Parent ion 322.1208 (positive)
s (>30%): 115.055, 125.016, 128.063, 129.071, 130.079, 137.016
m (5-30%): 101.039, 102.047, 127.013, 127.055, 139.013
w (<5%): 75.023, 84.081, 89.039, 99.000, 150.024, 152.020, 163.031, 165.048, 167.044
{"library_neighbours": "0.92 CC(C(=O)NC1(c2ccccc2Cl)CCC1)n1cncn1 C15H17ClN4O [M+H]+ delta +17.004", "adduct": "[M+H]+", "candidate_formulas": "C16H12FN7 (-0.9 ppm), C17H20ClNO3 (+1.1 ppm), C15H17ClFN5 (-6.6 ppm); 51 CHNOPSFCl formulas within 10 ppm", "formula": "C17H20ClNO3", "diagnostic_ions": "125.016 = chlorobenzyl, 84.081 = tetrahydropyridinium (piperidine type)", "smiles": "O=C(O)C1CCCN(C(=O)C2(c3ccccc3Cl)CCC2)C1", "instrument": "Bruker timsTOF Pro 2", "collision_energy": "60 eV", "ccs": "166.0"}
